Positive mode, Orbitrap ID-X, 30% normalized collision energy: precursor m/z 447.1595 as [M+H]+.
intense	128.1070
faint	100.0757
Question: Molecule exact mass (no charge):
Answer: 446.1521
Question: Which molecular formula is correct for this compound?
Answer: C22H24ClFN4O3
Question: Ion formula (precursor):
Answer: C22H25ClFN4O3+
Question: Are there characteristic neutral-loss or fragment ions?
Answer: 100.0757 = methylene-morpholinium
Question: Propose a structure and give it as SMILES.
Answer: COc1cc2ncnc(Nc3ccc(F)c(Cl)c3)c2cc1OCCCN1CCOCC1
Question: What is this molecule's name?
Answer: Gefitinib
